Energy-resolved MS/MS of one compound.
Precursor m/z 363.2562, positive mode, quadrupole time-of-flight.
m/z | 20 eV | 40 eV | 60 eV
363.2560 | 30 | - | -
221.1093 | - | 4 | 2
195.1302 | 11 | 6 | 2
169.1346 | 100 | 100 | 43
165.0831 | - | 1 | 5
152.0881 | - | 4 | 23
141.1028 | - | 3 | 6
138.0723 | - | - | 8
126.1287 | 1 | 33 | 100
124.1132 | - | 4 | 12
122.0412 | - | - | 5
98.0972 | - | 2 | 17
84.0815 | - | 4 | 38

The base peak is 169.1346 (C9H17N2O+) when the collision energy is low and 126.1287 (C8H16N+) when it is high.
How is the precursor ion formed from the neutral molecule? [M+H]+
Annotated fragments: 195.1302 C11H16FN2+; 169.1346 C9H17N2O+; 152.0881 C9H11FN+; 126.1287 C8H16N+; 124.1132 C8H14N+; 98.0972 C6H12N+; 84.0815 C5H10N+
Empirical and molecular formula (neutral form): C20H31FN4O
Putative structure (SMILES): CCCN1CCC(NC(=O)N2CCN(c3ccccc3F)CC2C)CC1
